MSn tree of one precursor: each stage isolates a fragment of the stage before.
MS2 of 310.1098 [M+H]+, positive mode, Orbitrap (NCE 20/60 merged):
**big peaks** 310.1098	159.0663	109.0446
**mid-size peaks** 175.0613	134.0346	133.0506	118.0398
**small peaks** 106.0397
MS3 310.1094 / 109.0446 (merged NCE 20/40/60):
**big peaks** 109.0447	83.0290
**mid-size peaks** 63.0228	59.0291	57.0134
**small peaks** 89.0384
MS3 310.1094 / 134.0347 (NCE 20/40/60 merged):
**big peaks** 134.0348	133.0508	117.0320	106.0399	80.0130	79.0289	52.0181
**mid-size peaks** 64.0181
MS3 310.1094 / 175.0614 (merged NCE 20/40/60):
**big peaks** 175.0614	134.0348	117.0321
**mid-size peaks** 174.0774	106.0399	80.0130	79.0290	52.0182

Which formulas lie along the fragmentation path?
C16H13FN5O+, minus C9H7N5O gives C7H6F+
Formula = C16H12FN5O
Smiles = Cc1nnc2ccc(-c3noc(Cc4ccc(F)cc4)n3)cn12
Name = 5-[(4-FLUOROPHENYL)METHYL]-3-{3-METHYL-[1,2,4]TRIAZOLO[4,3-A]PYRIDIN-6-YL}-1,2,4-OXADIAZOLE
